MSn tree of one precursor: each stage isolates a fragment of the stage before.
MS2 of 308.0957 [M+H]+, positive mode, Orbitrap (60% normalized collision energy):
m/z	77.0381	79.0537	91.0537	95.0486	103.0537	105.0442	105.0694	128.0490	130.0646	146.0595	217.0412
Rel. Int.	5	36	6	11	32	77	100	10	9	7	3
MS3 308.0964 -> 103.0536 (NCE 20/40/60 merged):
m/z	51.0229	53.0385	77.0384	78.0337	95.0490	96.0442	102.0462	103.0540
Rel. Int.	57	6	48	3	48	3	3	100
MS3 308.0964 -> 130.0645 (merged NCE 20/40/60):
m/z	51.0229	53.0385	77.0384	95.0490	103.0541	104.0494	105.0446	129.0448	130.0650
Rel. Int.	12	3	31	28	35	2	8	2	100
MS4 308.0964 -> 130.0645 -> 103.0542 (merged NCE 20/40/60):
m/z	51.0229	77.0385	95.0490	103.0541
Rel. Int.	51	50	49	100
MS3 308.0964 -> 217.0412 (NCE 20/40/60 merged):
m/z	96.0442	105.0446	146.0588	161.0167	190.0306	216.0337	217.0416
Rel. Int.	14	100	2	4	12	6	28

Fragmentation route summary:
C16H14N5S+ -(C8H7N5S)-> C8H7+
C16H14N5S+ -(C7H7)-> C9H7N5S+
FORMULA: C16H13N5S
SMILES: c1ccc(CCc2nn3c(-c4ccccn4)nnc3s2)cc1
